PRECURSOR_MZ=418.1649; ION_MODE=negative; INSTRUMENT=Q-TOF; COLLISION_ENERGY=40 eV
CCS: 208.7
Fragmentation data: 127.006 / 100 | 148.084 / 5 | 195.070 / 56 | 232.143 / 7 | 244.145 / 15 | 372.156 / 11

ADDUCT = [M+HCOO]-
FRAGMENTS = 372.156 C19H23ClN5O-; 244.145 C14H18N3O-; 195.070 C10H12ClN2-; 127.006 C5H4ClN2-
NEUTRAL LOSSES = CH2O2 (formic acid from the adduct) to 372.156
FORMULA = C19H24ClN5O
GROUPS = amide, aniline nitrogen, pyridine, piperidine, pyrazole, aryl chloride
SMILES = Cn1cc2c(n1)CCCC2NC(=O)C1CCN(c2ccc(Cl)cn2)CC1
